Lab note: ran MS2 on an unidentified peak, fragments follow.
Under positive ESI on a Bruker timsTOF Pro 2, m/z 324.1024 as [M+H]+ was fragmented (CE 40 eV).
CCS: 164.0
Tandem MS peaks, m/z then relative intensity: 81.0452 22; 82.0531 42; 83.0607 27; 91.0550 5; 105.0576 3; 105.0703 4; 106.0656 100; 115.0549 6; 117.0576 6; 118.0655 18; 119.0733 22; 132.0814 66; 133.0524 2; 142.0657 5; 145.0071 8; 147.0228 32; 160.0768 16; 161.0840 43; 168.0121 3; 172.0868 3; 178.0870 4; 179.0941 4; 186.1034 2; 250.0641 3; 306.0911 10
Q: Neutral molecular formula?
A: C14H17N3O4S
Q: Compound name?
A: 4-[4-(1-methyl-1H-imidazole-4-sulfonamido)phenyl]butanoic acid
Q: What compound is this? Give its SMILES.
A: Cn1cnc(S(=O)(=O)Nc2ccc(CCCC(=O)O)cc2)c1
